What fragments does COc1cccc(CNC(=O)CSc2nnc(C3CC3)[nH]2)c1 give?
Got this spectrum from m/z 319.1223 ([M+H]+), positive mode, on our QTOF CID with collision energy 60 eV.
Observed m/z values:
- (65.039) 2 [C5H5+]
- (71.991) 4 [C2H2NS+]
- (77.039) 13 [C6H5+]
- (78.047) 13 [C6H6+]
- (91.055) 100 [C7H7+]
- (95.061) 5
- (106.042) 11
- (110.073) 3 [C5H8N3+]
- (121.065) 84 [C8H9O+]
- (125.017) 19 [C5H5N2S+]
- (154.044) 22 [C6H8N3S+]
CCS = 180.6
